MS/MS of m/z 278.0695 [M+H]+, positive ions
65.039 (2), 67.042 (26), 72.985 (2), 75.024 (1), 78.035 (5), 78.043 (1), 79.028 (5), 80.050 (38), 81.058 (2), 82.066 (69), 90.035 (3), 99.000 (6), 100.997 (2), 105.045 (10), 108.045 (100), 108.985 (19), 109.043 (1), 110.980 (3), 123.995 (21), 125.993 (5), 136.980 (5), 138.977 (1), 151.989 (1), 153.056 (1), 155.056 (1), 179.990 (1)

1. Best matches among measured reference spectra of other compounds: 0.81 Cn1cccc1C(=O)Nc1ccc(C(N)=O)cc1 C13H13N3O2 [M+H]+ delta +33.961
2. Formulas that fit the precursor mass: C13H12ClN3O2 (+1.5 ppm), C7H16FNO7S (-3.3 ppm), C11H8FN5O3 (+4.0 ppm), C11H16FNO2S2 (+5.7 ppm); 38 CHNOPSFCl formulas within 10 ppm
3. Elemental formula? C13H12ClN3O2
4. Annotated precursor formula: C13H13ClN3O2+
5. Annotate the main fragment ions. 108.045 C6H6NO+; 82.066 C5H8N+; 80.050 C5H6N+
6. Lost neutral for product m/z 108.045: C7H7ClN2O
7. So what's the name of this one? N-(3-carbamoyl-4-chlorophenyl)-1-methyl-1H-pyrrole-2-carboxamide
8. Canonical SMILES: Cn1cccc1C(=O)Nc1ccc(Cl)c(C(N)=O)c1
9. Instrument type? Bruker timsTOF Pro 2
10. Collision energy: 60 eV
11. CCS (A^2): 164.3
